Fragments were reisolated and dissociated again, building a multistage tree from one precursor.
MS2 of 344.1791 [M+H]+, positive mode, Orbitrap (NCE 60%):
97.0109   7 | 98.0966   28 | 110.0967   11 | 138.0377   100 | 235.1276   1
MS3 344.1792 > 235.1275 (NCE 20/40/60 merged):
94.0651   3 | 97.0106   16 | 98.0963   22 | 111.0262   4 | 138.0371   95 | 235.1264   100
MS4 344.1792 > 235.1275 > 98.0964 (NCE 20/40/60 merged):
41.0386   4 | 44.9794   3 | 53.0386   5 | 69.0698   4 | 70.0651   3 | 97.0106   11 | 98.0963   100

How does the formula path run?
C19H26N3OS+ -(C6H7NO)-> C13H19N2S+ -(C7H7NS)-> C6H12N+
{"formula": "C19H25N3OS", "name": "2-{[1-({4H,5H,6H-cyclopenta[d][1,3]thiazol-2-yl}methyl)piperidin-4-yl]methoxy}-3-methylpyridine", "smiles": "Cc1cccnc1OCC1CCN(Cc2nc3c(s2)CCC3)CC1"}
